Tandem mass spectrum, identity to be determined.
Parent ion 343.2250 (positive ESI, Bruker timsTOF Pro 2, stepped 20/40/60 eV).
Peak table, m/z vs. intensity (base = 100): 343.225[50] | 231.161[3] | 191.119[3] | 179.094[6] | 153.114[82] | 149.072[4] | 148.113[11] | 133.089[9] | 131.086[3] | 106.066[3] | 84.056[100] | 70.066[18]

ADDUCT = [M+H]+
NEUTRAL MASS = 342.2168
PRECURSOR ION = C18H27N6O+
FRAGMENTS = 153.114 C7H13N4+, 148.113 C10H14N+, 133.089 C9H11N+, 84.056 C3H6N3+, 70.066 C4H8N+
FORMULA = C18H26N6O
RDBE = 9
SMILES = CC(C)Nc1cccc(CNC(=O)N2CCCC2c2nncn2C)c1
